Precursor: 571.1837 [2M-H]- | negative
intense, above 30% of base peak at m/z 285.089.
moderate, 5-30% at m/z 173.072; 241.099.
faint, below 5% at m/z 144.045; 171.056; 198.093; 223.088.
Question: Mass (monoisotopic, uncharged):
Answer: 286.0954
Question: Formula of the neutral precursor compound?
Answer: C15H14N2O4
Question: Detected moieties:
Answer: carboxylic acid, amide, benzene ring, pyridine
Question: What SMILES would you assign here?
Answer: O=C(O)C1CC1C(=O)NCc1cc(=O)[nH]c2ccccc12
Question: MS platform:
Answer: Bruker timsTOF Pro 2
Question: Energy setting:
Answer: 40 eV
Question: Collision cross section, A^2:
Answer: 214.5
